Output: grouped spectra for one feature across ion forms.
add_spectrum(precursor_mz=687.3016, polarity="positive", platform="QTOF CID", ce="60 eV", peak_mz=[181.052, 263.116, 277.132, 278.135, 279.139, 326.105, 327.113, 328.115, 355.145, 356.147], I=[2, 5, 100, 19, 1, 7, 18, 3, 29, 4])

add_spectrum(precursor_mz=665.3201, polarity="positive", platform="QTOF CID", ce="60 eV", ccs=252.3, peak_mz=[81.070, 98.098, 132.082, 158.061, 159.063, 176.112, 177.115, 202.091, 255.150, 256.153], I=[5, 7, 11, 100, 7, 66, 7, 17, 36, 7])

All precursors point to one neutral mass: 332.1562 from 687.3016 as [2M+Na]+; 332.1564 from 665.3201 as [2M+H]+.
Formula: C18H24N2O2S
Fragments: from the [2M+H]+ precursor, 255.150 C16H19N2O+, 202.091 C9H16NO2S+, 176.112 C8H18NOS+, 158.061 C10H8NO+, 132.082 C9H10N+
Smiles: CCS(=O)C1CCCC(NC(=O)c2c(C)[nH]c3ccccc23)C1
